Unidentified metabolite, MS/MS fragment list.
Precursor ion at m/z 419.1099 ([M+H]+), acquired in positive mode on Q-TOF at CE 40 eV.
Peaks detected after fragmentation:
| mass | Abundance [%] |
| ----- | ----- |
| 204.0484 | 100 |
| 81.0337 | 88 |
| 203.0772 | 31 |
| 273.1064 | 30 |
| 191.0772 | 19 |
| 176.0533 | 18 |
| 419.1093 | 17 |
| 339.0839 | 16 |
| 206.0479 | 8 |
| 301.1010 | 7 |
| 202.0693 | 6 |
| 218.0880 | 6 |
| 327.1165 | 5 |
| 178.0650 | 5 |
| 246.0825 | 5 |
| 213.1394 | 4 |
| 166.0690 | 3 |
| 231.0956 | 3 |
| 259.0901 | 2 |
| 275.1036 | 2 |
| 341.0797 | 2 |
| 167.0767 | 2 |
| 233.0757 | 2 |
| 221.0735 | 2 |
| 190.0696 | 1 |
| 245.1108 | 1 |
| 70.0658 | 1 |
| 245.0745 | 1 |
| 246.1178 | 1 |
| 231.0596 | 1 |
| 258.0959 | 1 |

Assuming [M+H]+, subtracting the adduct gives 419.1099 - 1.0073 = 418.1026 Da for the neutral.
A 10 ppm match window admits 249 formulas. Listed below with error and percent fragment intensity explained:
C12H16ClFN10O4 -0.6 ppm, 100%
C19H20FN4O2PS -0.6 ppm, 100%
C20H20ClFN4OS -1.0 ppm, 100%
C20H22N2O4S2 +1.3 ppm, 100%
Both C20H22N2O4S2 and C12H16ClFN10O4 annotate the same product ions, yet the formula is C20H22N2O4S2 (+1.3 ppm, RDBE 11).
Identify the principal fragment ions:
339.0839 C15H19N2O3S2+, loss of C5H4O
327.1165 C18H19N2O2S+, loss of C2H4O2S
301.1010 C16H17N2O2S+, loss of C4H6O2S
273.1064 C15H17N2OS+, loss of C5H6O3S
231.0956 C13H15N2S+, loss of C7H8O4S
218.0880 C12H14N2S+, loss of C8H9O4S
204.0484 C11H10NOS+, loss of C9H13NO3S
176.0533 C10H10NS+, loss of C10H13NO4S
81.0337 C5H5O+, loss of C15H18N2O3S2
Portions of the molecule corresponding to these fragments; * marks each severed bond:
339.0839 *N(C(=O)c1sc2nc(C)cc(C)c2c1C)C1CCS(=O)(=O)C1
301.1010 *N(Cc1ccco1)C(=O)c1sc2nc(C)cc(C)c2c1C
204.0484 *C(=O)c1sc2nc(C)cc(C)c2c1C
176.0533 *c1sc2nc(C)cc(C)c2c1C
What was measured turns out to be C(=O)(c1sc2nc(C)cc(C)c2c1C)N(Cc1ccco1)C1CCS(=O)(=O)C1, i.e. C20H22N2O4S2.
Stereochemistry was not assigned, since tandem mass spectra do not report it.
